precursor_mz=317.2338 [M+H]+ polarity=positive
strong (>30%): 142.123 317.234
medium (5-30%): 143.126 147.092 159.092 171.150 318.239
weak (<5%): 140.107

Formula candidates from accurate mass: C18H28N4O (+0.7 ppm), C16H33N2O2P (-4.6 ppm), C17H32O5 (+4.9 ppm), C17H33ClN2O (-5.1 ppm), C11H25FN10 (+5.5 ppm); 11 CHNOPSFCl formulas within 10 ppm. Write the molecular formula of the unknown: C18H28N4O. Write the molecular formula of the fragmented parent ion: C18H29N4O+. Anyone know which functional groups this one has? alcohol, secondary amine, tertiary amine, benzene ring, piperidine, imidazole. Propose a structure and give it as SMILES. CCn1c(CNCC2CCN(CCO)CC2)nc2ccccc21. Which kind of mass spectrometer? Bruker timsTOF Pro 2. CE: 20 eV. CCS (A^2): 174.2.
